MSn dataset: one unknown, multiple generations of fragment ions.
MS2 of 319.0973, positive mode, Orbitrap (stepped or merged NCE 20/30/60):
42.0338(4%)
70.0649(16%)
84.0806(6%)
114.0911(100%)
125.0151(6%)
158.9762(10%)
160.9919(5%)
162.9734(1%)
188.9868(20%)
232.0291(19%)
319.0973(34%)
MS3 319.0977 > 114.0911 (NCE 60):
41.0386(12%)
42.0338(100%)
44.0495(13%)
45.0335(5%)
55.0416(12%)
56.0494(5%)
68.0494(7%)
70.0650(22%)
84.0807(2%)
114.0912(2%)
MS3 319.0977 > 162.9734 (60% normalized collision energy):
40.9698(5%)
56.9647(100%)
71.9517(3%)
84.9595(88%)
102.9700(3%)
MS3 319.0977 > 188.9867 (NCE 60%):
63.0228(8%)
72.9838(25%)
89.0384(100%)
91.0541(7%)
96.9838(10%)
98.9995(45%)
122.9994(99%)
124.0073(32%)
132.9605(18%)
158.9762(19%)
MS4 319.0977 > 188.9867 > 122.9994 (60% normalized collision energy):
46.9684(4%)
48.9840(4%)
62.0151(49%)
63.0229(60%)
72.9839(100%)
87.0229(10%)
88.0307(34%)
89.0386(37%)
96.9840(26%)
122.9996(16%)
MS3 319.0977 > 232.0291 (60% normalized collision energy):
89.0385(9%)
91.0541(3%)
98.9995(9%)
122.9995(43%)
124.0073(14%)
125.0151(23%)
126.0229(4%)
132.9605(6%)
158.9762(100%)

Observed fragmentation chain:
C14H21Cl2N2O2+ -(C8H9Cl2NO)-> C6H12NO+
C14H21Cl2N2O2+ -(C6H14N2O)-> C8H7Cl2O+ -(CH3ClO)-> C7H4Cl+
C14H21Cl2N2O2+ -(C4H9NO)-> C10H12Cl2NO+
adduct: [M+H]+
formula: C14H20Cl2N2O2
smiles: COc1c(Cl)cc(Cl)cc1CNCCN1CCOCC1
